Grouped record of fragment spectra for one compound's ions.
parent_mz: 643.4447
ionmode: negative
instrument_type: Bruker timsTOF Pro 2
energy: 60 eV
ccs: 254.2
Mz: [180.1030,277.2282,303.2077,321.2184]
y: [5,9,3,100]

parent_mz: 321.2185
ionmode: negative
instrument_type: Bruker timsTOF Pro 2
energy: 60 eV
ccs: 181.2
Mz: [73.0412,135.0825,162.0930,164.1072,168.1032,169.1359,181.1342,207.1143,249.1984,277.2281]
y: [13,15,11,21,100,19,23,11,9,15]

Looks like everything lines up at 322.2260 from 643.4447 as [2M-H]-, 322.2258 from 321.2185 as [M-H]- neutral.
Question: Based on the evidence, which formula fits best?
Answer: C18H30N2O3
Question: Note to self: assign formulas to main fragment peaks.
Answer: from the [M-H]- precursor, 181.1342 C10H17N2O-, 169.1359 C9H17N2O-, 168.1032 C9H14NO2-, 164.1072 C10H14NO-, 135.0825 C9H11O-
Question: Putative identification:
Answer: 1-[(cycloheptylcarbamoyl)methyl]-octahydro-1H-indole-2-carboxylic acid
Question: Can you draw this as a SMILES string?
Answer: O=C(CN1C(C(=O)O)CC2CCCCC21)NC1CCCCCC1
